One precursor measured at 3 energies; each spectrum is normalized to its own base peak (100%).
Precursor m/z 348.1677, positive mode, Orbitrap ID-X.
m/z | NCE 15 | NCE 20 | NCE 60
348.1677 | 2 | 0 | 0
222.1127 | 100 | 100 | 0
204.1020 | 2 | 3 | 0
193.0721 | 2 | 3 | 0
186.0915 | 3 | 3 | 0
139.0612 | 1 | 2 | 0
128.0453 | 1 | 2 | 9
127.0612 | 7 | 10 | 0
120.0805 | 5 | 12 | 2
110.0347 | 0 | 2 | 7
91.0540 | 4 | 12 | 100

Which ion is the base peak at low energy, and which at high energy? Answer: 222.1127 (C12H16NO3+) and 91.0540 (C7H7+), respectively.
adduct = [M+H]+
fragments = 222.1127 C12H16NO3+; 127.0612 C4H7N4O+; 120.0805 C8H10N+; 91.0540 C7H7+
formula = C16H21N5O4
smiles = NC(=O)c1ncn(C2OC(CNCc3ccccc3)C(O)C2O)c1N
